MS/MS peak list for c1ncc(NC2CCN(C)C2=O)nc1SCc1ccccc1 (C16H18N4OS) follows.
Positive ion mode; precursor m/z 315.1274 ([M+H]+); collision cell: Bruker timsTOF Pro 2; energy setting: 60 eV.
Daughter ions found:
mz,intensity
83.991,4
84.999,3
91.055,100
112.010,17
120.057,3
128.028,11
152.028,10
154.044,3
Collision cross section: 179.9
